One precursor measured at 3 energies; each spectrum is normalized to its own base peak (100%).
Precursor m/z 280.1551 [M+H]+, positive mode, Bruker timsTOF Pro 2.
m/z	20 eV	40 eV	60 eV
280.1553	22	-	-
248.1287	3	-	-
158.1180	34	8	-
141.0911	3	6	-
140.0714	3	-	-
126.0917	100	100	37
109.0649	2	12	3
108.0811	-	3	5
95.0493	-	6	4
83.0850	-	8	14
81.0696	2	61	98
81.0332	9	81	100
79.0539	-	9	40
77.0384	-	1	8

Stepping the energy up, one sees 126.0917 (C7H12NO+) lose its lead to 81.0332 (C5H5O+).
- For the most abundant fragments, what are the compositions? 158.1180 C8H16NO2+; 126.0917 C7H12NO+; 109.0649 C7H9O+; 83.0850 C6H11+; 81.0696 C6H9+; 81.0332 C5H5O+; 79.0539 C6H7+
- Molecular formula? C15H21NO4
- SMILES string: COC(=O)C1CCCC(NC(=O)CCc2ccco2)C1
- Which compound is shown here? methyl 3-[3-(furan-2-yl)propanamido]cyclohexane-1-carboxylate
